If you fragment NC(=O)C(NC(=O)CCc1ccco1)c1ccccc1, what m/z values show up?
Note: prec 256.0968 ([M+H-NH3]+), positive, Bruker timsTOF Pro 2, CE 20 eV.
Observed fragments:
dominant [>30%] | 106.065
intermediate [5-30%] | 77.040 79.054 81.035
minor [<5%] | 146.061
